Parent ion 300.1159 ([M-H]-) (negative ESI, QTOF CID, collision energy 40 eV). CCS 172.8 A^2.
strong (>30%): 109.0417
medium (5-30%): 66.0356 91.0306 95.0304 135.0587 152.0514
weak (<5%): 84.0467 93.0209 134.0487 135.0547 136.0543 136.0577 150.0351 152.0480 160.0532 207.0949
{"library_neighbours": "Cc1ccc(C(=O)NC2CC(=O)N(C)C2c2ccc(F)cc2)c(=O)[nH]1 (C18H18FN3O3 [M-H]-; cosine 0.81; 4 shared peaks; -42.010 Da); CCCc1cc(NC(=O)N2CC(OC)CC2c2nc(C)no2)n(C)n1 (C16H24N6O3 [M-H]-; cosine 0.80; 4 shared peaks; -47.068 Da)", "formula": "C16H16FN3O2", "fragments": "207.0949 C11H12FN2O-; 152.0514 C8H7FNO-; 135.0547 C7H7N2O-; 95.0304 C6H4F-; 91.0306 C5H3N2-", "smiles": "O=C(NC1CCN(Cc2ccc(F)cc2)C1=O)c1ccc[nH]1", "name": "N-{1-[(4-fluorophenyl)methyl]-2-oxopyrrolidin-3-yl}-1H-pyrrole-2-carboxamide"}
